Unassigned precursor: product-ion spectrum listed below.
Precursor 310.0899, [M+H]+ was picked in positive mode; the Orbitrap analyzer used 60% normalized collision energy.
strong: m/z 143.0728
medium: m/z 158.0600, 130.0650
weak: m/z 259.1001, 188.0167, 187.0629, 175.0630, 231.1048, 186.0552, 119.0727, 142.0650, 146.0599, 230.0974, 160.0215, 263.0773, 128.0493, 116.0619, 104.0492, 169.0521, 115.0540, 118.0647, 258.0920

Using [M+H]+, the arithmetic 310.0899 - 1.0073 gives 309.0826 Da for M.
Of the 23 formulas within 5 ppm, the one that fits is C18H15NO2S (+0.9 ppm, RDBE 12).
Identify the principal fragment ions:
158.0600 C10H8NO+, loss of C8H8OS
143.0728 C10H9N+, loss of C8H7O2S
130.0650 C9H8N+, loss of C9H8O2S
Which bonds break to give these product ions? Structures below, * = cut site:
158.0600 *C(=O)c1cc2ccccc2nc1*
143.0728 *Cc1nc2ccccc2cc1*
130.0650 *c1cc2ccccc2nc1*
The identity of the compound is Cc1ccc(SCc2nc3ccccc3cc2C(=O)O)cc1, formula C18H15NO2S.
